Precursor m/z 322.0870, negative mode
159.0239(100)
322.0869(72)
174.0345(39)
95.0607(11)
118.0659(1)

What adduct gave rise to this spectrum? [M-H]-
Neutral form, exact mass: 323.0940
Which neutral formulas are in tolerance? C8H16F3N3O7 (+0.7 ppm), C14H17N3O4S (+0.9 ppm), C9H15ClF5N5 (+2.0 ppm), C11H21ClF3NO2S (+2.8 ppm), C10H21F3NO3PS (+3.4 ppm); 64 CHNOPSFCl formulas within 10 ppm
MolecularFormula: C14H17N3O4S
Fragment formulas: 174.0345 C5H8N3O2S-; 95.0607 C5H7N2-
Seeing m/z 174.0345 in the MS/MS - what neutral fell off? C9H8O2
Structural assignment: Cc1cnn(C)c1S(=O)(=O)NC(Cc1ccccc1)C(=O)O
Chemical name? (2R)-2-(1,4-dimethyl-1H-pyrazole-5-sulfonamido)-3-phenylpropanoic acid
Instrument: Bruker timsTOF Pro 2
Which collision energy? 20 eV
CCS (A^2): 167.2
